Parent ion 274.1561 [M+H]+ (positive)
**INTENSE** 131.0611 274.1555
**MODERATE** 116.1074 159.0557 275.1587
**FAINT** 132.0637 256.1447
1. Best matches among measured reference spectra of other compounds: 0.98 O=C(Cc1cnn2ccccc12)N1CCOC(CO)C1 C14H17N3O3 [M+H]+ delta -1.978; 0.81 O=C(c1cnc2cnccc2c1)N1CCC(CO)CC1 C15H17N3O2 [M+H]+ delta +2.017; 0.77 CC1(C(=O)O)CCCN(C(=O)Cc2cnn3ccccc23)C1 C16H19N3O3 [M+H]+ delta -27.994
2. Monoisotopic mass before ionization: 273.1477
3. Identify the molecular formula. C15H19N3O2
4. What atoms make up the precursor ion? C15H20N3O2+
5. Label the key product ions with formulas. 159.0557 C9H7N2O+; 131.0611 C8H7N2+; 116.1074 C6H14NO+
6. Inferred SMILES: CC1CN(C(=O)Cc2cnn3ccccc23)CCCO1
7. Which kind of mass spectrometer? Bruker timsTOF Pro 2
8. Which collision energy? 20 eV
